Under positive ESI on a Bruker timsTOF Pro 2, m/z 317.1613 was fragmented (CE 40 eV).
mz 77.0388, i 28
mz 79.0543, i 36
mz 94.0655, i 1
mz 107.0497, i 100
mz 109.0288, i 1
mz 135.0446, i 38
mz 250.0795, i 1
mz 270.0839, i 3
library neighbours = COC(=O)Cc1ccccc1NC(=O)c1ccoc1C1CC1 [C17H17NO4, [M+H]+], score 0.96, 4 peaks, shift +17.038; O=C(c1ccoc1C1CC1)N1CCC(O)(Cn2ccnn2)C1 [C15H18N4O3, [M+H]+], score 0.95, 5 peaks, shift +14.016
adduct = [M+H]+
formula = C16H20N4O3
fragments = 135.0446 C8H7O2+; 107.0497 C7H7O+; 79.0543 C6H7+; 77.0388 C6H5+
smiles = COC1CN(C(=O)c2ccoc2C2CC2)CC1c1cn(C)nn1
name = 4-[(3S,4S)-1-(2-cyclopropylfuran-3-carbonyl)-4-methoxypyrrolidin-3-yl]-1-methyl-1H-1,2,3-triazole
